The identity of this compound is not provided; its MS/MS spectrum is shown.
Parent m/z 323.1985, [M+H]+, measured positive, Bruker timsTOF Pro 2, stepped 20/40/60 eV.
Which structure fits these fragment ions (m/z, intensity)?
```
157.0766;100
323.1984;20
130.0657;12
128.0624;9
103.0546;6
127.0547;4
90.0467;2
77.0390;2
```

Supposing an [M+H]+ ion, M works out to 323.1985 - 1.0073 = 322.1912 Da.
Filtering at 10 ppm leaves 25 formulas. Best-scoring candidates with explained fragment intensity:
C15H23FN6O -1.6 ppm, 100%
C18H22N6 +2.0 ppm, 100%
C15H26N6S -8.5 ppm, 100%
Fragment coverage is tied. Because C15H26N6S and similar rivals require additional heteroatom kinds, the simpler C18H22N6 is chosen (+2.0 ppm; RDBE 11).
Diagnostic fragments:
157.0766 C10H9N2+, loss of C8H14N4
130.0657 C9H8N+, loss of C9H15N5
128.0624 C10H8+, loss of C8H15N6
127.0547 C10H7+, loss of C8H16N6
103.0546 C8H7+, loss of C10H16N6
Candidate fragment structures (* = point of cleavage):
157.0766 *Cc1ccc(-n2cccn2)cc1
Everything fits c1ccnn1-c1ccc(CNC2CCc3nc(CC)nn3C2)cc1, a C18H22N6 molecule.
